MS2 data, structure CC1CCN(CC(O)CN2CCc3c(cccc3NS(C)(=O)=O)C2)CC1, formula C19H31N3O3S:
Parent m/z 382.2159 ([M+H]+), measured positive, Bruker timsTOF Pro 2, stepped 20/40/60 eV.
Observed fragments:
382.2162:1000 [C19H32N3O3S+]  283.1118:322 [C13H19N2O3S+]  239.0852:124 [C11H15N2O2S+]  204.1263:137 [C12H16N2O+]  160.0997:172 [C10H12N2+]  159.0923:231 [C10H11N2+]  156.1389:605 [C9H18NO+]  145.0764:39 [C9H9N2+]  132.0777:65  131.0733:100 [C9H9N+]  130.0658:40 [C9H8N+]  112.1124:406 [C7H14N+]  70.0651:38 [C4H8N+]
